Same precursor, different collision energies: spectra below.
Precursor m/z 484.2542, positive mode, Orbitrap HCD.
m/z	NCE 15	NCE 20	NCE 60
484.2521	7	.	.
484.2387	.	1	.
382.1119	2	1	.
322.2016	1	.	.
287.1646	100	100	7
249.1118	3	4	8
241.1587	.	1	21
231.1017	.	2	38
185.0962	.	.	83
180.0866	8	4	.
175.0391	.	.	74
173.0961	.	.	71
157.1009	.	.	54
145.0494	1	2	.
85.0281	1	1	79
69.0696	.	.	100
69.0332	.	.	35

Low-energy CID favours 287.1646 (C18H23O3+), whereas high-energy CID favours 69.0696 (C5H9+).
How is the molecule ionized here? [M+NH4]+. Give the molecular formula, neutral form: C24H34O9. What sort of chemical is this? Organooxygen compounds / Carbohydrates and carbohydrate conjugates. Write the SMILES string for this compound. CC(C)=CCc1cc(OC2OC(CO)C(O)C(O)C2O)cc(CC=C(C)C)c1C(O)C(=O)O.
